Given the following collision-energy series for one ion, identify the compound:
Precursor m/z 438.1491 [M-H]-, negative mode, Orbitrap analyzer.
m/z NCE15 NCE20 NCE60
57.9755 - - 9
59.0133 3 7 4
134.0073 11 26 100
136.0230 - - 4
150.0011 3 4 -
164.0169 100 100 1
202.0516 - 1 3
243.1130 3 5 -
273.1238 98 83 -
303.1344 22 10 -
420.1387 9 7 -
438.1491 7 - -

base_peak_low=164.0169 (C8H6NOS-); base_peak_high=134.0073 (C7H4NS-)
- Give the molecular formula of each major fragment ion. 303.1344 C16H19N2O4-; 273.1238 C15H17N2O3-; 164.0169 C8H6NOS-; 134.0073 C7H4NS-
- what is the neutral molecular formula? C23H25N3O4S
- What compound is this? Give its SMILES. O=C(NC(Cc1ccccc1)C(=O)N1CCCC1)C(O)C(O)c1nc2ccccc2s1
